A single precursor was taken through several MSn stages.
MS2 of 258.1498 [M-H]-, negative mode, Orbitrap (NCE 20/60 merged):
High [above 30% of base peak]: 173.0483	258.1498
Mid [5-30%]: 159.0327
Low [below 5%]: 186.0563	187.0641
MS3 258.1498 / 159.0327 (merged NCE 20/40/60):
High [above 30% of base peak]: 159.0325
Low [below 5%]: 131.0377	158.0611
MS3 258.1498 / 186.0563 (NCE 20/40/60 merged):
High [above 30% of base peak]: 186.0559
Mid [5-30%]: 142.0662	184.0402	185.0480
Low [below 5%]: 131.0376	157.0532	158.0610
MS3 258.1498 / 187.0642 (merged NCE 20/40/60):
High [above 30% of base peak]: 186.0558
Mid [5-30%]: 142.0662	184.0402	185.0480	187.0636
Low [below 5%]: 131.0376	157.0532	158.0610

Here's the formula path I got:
C16H20NO2-, minus C7H15 gives C9H5NO2-
C16H20NO2-, minus C5H12 gives C11H8NO2-
C16H20NO2-, minus C5H11 gives C11H9NO2-
formula: C16H21NO2
smiles: CCCCCCCc1[nH]c2ccccc2c(=O)c1O
name: 2-HEPTYL-3-HYDROXY-4-QUINOLONE
main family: Pseudomonadaceae
